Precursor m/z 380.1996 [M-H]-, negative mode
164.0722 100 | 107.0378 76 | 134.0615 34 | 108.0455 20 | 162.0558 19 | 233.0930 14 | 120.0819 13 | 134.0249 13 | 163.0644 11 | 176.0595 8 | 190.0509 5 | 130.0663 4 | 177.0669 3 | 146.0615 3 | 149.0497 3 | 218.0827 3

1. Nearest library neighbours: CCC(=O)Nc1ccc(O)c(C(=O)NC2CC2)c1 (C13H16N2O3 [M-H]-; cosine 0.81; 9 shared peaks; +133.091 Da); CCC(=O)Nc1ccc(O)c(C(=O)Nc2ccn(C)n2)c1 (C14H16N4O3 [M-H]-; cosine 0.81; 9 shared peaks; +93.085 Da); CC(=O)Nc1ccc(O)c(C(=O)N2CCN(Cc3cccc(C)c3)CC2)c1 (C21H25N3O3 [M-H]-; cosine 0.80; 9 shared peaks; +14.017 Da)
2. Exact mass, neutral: 381.2052
3. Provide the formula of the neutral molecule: C22H27N3O3
4. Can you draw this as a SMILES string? CCC(=O)Nc1ccc(O)c(C(=O)N2CCN(c3cccc(C)c3C)CC2)c1
5. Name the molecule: N-{3-[4-(2,3-dimethylphenyl)piperazine-1-carbonyl]-4-hydroxyphenyl}propanamide
6. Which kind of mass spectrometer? Bruker timsTOF Pro 2
7. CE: 60 eV
8. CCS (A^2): 206.3
